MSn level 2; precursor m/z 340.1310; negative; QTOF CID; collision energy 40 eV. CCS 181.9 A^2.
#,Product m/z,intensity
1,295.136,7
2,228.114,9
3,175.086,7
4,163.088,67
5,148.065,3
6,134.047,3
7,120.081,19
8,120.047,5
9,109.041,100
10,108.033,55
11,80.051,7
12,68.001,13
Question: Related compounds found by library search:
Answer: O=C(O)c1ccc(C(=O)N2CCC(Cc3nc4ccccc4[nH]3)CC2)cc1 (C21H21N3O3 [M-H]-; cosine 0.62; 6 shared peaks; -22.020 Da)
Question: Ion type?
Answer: [M-H]-
Question: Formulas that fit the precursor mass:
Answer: C18H19N3O4 (+2.1 ppm), C9H24N7O3PS (-4.7 ppm), C13H19F4N3O3 (+5.9 ppm), C15H29ClFNS2 (-9.1 ppm); 55 CHNOPSFCl formulas within 10 ppm
Question: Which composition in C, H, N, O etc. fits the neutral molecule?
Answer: C18H19N3O4
Question: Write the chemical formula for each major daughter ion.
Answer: 163.088 C9H11N2O-; 109.041 C5H5N2O-; 108.033 C5H4N2O-
Question: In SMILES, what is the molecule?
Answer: O=C(O)c1cccc(C(=O)N2CCCC(c3noc(C4CC4)n3)C2)c1
